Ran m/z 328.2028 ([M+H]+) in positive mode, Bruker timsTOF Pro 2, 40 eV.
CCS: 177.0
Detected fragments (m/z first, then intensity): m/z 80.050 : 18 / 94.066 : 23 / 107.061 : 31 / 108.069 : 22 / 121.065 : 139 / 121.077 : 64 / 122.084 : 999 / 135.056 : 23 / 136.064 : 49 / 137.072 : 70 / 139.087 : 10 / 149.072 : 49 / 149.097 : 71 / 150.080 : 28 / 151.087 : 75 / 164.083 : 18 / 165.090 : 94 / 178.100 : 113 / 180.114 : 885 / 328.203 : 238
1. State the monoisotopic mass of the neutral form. 327.1947
2. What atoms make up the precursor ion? C19H26N3O2+
3. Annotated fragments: 180.114 C9H14N3O+, 122.084 C7H10N2+, 121.065 C8H9O+
4. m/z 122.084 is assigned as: C7H10N2+
5. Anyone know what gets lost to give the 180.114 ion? C10H12O
6. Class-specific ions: 121.065 = methoxybenzyl
7. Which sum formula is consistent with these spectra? C19H25N3O2
8. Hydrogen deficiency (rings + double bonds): 9
9. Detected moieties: amide; methoxy; aniline nitrogen; benzene ring; pyridine
10. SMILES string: COc1ccc(CC(C)N(C)C(=O)c2ccnc(N(C)C)c2)cc1
